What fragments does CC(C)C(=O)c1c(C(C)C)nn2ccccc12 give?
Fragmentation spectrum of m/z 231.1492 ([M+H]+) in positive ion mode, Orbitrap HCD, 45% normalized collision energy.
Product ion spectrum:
(41.0386,74%) (43.0543,100%) (119.0604,97%) (132.0683,48%) (144.0808,91%) (145.0762,63%) (146.0839,52%) (161.1075,77%)
